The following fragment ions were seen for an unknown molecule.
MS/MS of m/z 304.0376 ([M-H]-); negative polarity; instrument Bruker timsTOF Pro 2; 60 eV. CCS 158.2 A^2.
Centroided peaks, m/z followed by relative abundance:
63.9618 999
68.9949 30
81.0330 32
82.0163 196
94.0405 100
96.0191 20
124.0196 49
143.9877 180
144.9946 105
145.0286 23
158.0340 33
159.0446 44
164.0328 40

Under [M-H]-, neutral M equals 304.0376 + 1.0073 = 305.0449 Da.
formula_candidates=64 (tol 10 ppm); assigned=C11H10F3N3O2S; error=+1.0 ppm; rdbe=7
Key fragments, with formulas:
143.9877 C3H2N3O2S-, loss of C8H7F3
63.9618 O2S-, loss of C11H9F3N3
Spectrum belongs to N-(1H-pyrazol-4-yl)-1-[2-(trifluoromethyl)phenyl]methanesulfonamide (C11H10F3N3O2S); structure given as O=S(=O)(Cc1ccccc1C(F)(F)F)Nc1cn[nH]c1.
